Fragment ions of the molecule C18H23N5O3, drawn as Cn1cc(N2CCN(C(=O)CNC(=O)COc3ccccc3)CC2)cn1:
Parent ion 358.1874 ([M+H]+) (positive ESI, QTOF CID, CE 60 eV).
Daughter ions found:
**tall, >30%** 77.039 [C6H5+] / 79.055 [C6H7+] / 107.050 [C7H7O+] / 124.087 [C6H10N3+]
**medium, 5-30%** 81.045 [C4H5N2+] / 83.061 [C4H7N2+] / 93.045 [C5H5N2+] / 95.061 [C5H7N2+] / 97.076 [C5H9N2+] / 107.061 [C6H7N2+] / 109.076 [C6H9N2+] / 110.072 [C5H8N3+] / 122.072 [C6H8N3+] / 150.103 [C8H12N3+] / 167.130 [C8H15N4+]
